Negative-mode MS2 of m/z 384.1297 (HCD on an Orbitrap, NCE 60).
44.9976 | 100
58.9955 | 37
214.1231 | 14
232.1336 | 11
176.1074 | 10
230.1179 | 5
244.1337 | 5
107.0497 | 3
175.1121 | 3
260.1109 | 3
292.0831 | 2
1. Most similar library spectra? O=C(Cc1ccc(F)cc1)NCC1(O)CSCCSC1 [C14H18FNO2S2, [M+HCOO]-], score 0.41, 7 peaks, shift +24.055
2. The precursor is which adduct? [M+HCOO]-
3. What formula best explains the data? C17H25NO2S2
4. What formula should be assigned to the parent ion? C18H26NO4S2-
5. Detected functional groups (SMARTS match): amide; alcohol; thioether; benzene ring
6. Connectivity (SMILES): CC(C)(C)c1ccc(C(=O)NCC2(O)CSCCSC2)cc1
